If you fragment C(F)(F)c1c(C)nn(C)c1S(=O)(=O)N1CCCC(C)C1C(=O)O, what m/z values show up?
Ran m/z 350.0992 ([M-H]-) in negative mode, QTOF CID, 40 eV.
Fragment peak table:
84.026/26, 90.022/3, 104.032/19, 125.052/25 "C6H6FN2-", 145.059/100 "C6H7F2N2-", 209.021/3 "C6H7F2N2O2S-"
CCS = 171.2
